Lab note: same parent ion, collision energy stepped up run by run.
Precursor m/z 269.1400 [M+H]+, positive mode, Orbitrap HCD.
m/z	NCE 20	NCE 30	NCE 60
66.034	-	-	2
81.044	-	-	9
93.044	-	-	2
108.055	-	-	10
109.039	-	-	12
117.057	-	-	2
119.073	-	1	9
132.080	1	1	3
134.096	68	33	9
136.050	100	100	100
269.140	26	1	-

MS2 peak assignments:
136.050 C6H6N3O+, 134.096 C9H12N+, 108.055 C5H6N3+
Which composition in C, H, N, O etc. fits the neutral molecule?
C15H16N4O
Structural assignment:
Cc1ccc2c(c1)CCN2C(=O)Nc1cnc(C)nc1
